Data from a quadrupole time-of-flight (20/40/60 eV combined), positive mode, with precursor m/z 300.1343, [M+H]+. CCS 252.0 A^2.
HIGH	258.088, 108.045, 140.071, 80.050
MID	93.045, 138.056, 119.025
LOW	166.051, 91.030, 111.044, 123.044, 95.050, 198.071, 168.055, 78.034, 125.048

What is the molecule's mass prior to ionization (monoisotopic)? 299.1270. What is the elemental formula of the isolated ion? C16H18N3O3+. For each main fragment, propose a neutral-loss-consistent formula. 258.088 C13H12N3O3+, 140.071 C7H10NO2+, 108.045 C6H6NO+. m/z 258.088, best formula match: C13H12N3O3+. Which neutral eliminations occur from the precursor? C3H6 (propene) to 258.088. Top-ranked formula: C16H17N3O3. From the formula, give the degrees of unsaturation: 10. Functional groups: amide, methoxy, nitrile, benzene ring. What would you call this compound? 4-cyano-N-[4-methoxy-3-(propan-2-yloxy)phenyl]-1H-pyrrole-2-carboxamide. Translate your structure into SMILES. COc1ccc(NC(=O)c2cc(C#N)c[nH]2)cc1OC(C)C.
